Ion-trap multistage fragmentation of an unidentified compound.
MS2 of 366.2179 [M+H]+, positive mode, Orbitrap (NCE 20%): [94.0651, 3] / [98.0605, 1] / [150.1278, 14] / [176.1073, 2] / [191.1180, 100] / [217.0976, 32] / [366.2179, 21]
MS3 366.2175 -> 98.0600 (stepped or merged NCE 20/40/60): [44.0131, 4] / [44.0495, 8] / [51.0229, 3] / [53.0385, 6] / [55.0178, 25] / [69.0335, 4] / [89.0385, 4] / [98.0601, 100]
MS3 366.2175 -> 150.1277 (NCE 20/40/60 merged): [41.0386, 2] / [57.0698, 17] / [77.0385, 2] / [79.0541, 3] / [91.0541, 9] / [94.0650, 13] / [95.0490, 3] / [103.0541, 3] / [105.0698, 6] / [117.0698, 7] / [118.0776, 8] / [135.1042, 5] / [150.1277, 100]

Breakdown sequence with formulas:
C22H28N3O2+ -(C17H20N2O)-> C5H8NO+
C22H28N3O2+ -(C12H12N2O2)-> C10H16N+
{"formula": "C22H27N3O2", "smiles": "CC(C)(C)c1ccc(NC(=O)NCC2CC(=O)N(c3ccccc3)C2)cc1"}
